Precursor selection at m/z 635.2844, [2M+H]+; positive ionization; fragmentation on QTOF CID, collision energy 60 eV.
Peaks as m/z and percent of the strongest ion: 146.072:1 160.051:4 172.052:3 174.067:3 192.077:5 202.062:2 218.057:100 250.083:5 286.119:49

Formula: C16H19N3O4
Smiles: c1cc(NC(=O)COC2CCCC2)cc2c(C(=O)OC)n[nH]c12
